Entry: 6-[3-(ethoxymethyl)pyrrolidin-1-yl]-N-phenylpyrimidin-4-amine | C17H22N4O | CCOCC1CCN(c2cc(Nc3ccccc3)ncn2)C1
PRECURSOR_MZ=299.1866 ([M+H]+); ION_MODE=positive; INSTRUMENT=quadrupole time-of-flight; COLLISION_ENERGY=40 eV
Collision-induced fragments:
82.066 2 C5H8N+
143.061 15 C9H7N2+
145.077 7 C9H9N2+
171.079 2
172.087 2 C10H10N3+
199.099 54 C11H11N4+
209.108 3
211.099 3 C12H11N4+
212.106 3
225.114 12 C13H13N4+
226.122 3
239.130 12 C14H15N4+
253.146 17 C15H17N4+
271.156 18 C15H19N4O+
299.187 100 C17H23N4O+
Ion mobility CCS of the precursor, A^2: 177.2
